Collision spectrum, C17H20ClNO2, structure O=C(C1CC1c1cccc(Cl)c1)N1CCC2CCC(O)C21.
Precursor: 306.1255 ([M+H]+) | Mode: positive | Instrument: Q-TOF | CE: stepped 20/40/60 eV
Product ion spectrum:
77.039 8 C6H5+
91.055 9 C7H7+
93.071 14 C7H9+
110.097 40 C7H12N+
115.055 28 C9H7+
116.063 23 C9H8+
144.058 84
161.016 6 C10H6Cl+
179.027 21 C10H8ClO+
196.053 8 C10H11ClNO+
288.116 100 C17H19ClNO+
306.126 88 C17H21ClNO2+
